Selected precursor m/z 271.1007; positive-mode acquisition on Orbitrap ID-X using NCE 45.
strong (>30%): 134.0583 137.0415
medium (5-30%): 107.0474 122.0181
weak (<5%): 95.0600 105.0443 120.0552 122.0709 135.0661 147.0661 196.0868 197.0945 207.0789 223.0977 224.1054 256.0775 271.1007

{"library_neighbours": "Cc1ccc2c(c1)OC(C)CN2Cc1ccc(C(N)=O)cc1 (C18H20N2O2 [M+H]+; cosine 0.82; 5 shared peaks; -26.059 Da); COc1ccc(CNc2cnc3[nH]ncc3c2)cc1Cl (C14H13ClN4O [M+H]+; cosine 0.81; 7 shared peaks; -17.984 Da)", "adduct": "[M+H]+", "neutral_mass": "270.0939", "formula": "C14H14N4S", "fragments": "224.1054 C13H12N4+; 223.0977 C13H11N4+; 207.0789 C13H9N3+; 147.0661 C7H7N4+; 137.0415 C8H9S+; 134.0583 C6H6N4+; 122.0181 C7H6S+", "rdbe": "10", "groups": "thioether, benzene ring, pyridine, pyrazole", "smiles": "CSc1ccc(CNc2cnc3[nH]ncc3c2)cc1"}
